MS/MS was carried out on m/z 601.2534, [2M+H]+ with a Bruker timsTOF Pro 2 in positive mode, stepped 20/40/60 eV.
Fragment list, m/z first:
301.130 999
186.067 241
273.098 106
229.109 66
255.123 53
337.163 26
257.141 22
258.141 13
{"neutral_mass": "300.1222", "formula": "C15H16N4O3", "fragments": "301.130 C15H17N4O3+; 273.098 C13H13N4O3+; 229.109 C12H13N4O+; 186.067 C10H8N3O+", "smiles": "c1ncn(-c2ccc(C(=O)NC3(C(=O)O)CCC3)cc2C)n1"}
